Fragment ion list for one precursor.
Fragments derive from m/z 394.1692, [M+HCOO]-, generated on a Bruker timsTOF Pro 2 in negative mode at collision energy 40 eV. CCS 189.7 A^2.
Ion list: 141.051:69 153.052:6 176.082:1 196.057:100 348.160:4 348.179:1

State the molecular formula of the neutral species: C17H21F2N5O
Structure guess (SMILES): CC(CNC(=O)N1CCCC1c1nncn1C)c1ccc(F)c(F)c1
